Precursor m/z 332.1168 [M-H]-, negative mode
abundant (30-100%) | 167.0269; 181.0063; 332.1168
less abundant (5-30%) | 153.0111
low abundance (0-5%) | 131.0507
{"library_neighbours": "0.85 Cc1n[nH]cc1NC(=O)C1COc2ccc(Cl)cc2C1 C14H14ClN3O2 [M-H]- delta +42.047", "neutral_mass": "333.1244", "candidate_formulas": "C17H20ClN3O2 (-1.0 ppm), C10H19F4N5OS (-1.7 ppm), C9H17FN9O2P (+4.2 ppm), C12H22F3NO4S (+5.7 ppm), C12H20FN5O3S (-9.0 ppm); 58 CHNOPSFCl formulas within 10 ppm", "formula": "C17H20ClN3O2", "precursor_ion": "C17H19ClN3O2-", "smiles": "c1c(Cl)ccc2c1CC(C(=O)Nc1cnn(CC(C)C)c1)CO2", "instrument": "Bruker timsTOF Pro 2", "collision_energy": "stepped 20/40/60 eV", "ccs": "210.3"}
